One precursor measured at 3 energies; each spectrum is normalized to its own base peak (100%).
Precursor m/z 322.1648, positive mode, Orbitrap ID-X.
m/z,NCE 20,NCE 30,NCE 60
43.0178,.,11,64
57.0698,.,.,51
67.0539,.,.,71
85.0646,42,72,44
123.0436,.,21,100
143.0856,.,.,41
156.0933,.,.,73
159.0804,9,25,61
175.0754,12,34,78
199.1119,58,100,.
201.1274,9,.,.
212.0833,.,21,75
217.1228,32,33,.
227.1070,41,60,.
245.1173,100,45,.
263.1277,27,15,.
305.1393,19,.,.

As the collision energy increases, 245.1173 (C15H17O3+) gives way to 123.0436 (C7H7O2+) as the dominant ion.
adduct: [M+NH4]+
fragments: 305.1393 C17H21O5+, 263.1277 C15H19O4+, 245.1173 C15H17O3+, 227.1070 C15H15O2+, 217.1228 C14H17O2+, 212.0833 C14H12O2+, 199.1119 C14H15O+, 175.0754 C11H11O2+
formula: C17H20O5
smiles: CC(=O)OC1c2c(C)coc2C(=O)C23OC2CCC(C)C13C
name: 1,10-Epoxydecompositin
main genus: Euryops
